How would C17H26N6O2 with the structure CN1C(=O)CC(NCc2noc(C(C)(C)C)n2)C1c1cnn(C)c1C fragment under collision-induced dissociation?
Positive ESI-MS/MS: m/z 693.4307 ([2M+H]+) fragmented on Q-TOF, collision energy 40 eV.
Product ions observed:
dominant (over 30%): 316.177
intermediate (5 to 30%): 347.219 / 251.151 / 221.140 / 192.114
minor (up to 5%): 274.166
CCS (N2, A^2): 276.7
